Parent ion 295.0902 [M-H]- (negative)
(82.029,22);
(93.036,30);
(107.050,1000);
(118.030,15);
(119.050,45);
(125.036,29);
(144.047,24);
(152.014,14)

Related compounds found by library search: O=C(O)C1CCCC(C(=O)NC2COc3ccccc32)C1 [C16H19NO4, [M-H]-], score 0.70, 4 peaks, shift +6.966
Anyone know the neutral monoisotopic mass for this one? 296.0972
Write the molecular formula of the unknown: C14H14F2N2O3
Proposed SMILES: c1ccc(CCNC(=O)c2cc(C)no2)c(OC(F)F)c1
What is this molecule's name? N-{2-[2-(difluoromethoxy)phenyl]ethyl}-3-methyl-1,2-oxazole-5-carboxamide
Instrument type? Bruker timsTOF Pro 2
Collision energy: 60 eV
Collision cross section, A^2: 163.5
